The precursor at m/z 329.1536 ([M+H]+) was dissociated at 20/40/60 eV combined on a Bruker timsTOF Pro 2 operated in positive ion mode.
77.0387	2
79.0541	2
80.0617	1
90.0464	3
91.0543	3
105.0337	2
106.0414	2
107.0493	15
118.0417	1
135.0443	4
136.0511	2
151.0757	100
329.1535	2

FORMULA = C15H24N2O4S
RDBE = 5
SMILES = CNS(=O)(=O)C1CCCN(Cc2ccc(OC)c(OC)c2)C1
